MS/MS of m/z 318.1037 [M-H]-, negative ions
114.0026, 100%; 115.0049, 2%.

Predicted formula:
C14H17N5O2S
Fragment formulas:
114.0026 C4H4NOS-
Propose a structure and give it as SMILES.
Cc1csc(=O)n1CCC(=O)Nc1ccn(CCCC#N)n1
Which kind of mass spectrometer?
Bruker timsTOF Pro 2
Collision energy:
40 eV
CCS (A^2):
179.8
